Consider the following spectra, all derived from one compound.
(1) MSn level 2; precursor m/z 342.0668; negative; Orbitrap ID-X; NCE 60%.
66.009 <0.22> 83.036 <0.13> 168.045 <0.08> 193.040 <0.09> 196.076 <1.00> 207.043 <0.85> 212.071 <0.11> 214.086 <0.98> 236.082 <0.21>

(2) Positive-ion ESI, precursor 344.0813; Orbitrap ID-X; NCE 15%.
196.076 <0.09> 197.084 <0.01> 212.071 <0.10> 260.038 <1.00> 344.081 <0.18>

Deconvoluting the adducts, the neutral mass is 343.0741 from 342.0668 as [M-H]-, 343.0740 from 344.0813 as [M+H]+.
Give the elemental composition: C15H13N5O3S. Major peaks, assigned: from the [M-H]- precursor, 196.076 C13H10NO-, 83.036 C2H3N4-, 66.009 C2N3-. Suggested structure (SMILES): C1(=O)c2cccc3c(S(=O)(=O)Nc4ncn[nH]4)ccc(c23)N1CC.
